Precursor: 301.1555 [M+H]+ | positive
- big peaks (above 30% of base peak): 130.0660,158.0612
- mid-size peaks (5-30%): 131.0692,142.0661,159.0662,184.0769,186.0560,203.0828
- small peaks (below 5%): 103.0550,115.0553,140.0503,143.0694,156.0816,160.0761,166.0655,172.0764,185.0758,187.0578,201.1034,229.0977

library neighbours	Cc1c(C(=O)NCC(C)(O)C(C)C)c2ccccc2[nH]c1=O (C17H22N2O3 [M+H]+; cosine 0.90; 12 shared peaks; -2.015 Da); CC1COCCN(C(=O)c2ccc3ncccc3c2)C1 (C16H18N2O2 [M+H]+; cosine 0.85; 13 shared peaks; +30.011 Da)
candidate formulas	C12H23F3N2OS (-0.3 ppm), C17H20N2O3 (+2.8 ppm), C11H22F2N2O5 (-4.8 ppm); 31 CHNOPSFCl formulas within 10 ppm
formula	C17H20N2O3
rdbe	9
smiles	COCC1CC(NC(=O)c2c(C)c(=O)[nH]c3ccccc23)C1
instrument	Bruker timsTOF Pro 2
collision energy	40 eV
ccs	172.3
